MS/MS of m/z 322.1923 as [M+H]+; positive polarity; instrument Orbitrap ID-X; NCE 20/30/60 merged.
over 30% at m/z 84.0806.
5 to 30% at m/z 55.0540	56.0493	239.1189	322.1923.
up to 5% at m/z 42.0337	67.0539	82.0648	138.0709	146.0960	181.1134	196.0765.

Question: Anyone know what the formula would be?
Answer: C17H24FN3O2
Question: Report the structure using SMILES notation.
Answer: O=C(COC1CCNCC1)N1CCN(c2ccc(F)cc2)CC1
